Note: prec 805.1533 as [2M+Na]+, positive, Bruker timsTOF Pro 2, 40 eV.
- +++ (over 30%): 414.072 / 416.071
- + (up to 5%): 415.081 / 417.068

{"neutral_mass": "391.0823", "formula": "C19H18ClNO6"}
